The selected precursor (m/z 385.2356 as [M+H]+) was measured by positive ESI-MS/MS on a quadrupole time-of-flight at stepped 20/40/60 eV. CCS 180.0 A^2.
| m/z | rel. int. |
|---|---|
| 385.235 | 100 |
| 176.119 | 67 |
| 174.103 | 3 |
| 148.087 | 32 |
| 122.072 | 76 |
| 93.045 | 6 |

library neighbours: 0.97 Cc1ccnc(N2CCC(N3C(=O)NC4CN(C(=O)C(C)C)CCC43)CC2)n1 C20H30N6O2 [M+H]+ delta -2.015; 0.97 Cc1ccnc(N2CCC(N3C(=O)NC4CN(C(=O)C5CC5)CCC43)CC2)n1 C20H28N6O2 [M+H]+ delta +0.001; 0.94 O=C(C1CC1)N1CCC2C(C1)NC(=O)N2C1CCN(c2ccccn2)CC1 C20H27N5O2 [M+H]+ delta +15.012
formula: C20H28N6O2
fragments: 176.119 C10H14N3+; 148.087 C8H10N3+; 122.072 C6H8N3+; 93.045 C5H5N2+
groups: amide; urea; piperidine; pyrimidine
smiles: C1CC1C(=O)N1CCC2C(C1)NC(=O)N2C1CCN(c2ncc(C)cn2)CC1
